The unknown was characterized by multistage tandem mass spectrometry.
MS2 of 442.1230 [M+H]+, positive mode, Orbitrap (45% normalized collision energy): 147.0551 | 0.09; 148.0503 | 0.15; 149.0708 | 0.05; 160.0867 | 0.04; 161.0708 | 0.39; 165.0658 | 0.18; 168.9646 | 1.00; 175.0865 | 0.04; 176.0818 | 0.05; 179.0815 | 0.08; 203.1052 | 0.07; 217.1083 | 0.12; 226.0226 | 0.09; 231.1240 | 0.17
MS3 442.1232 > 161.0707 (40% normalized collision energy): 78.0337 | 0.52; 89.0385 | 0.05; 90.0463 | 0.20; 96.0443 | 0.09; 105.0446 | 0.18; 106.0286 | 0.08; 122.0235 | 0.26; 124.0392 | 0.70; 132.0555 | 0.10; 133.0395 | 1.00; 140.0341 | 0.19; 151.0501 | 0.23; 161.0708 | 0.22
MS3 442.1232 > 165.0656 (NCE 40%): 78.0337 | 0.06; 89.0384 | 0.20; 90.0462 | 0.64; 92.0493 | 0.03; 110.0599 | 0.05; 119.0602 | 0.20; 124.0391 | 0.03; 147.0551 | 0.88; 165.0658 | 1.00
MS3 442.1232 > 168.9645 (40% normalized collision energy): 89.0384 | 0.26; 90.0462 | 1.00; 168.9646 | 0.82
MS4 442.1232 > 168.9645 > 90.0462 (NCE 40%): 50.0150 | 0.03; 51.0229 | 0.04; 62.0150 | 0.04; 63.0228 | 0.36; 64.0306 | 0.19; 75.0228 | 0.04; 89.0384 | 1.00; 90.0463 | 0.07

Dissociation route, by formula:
C21H25BrN5O+ -(C14H19N5O)-> C7H6Br+ -(Br)-> C7H6+
FORMULA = C21H24BrN5O
SMILES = CCc1noc(-c2cccnc2N2CCCN(Cc3ccc(Br)cc3)CC2)n1
NAME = 1-[(4-BROMOPHENYL)METHYL]-4-[3-(3-ETHYL-1,2,4-OXADIAZOL-5-YL)PYRIDIN-2-YL]-1,4-DIAZEPANE
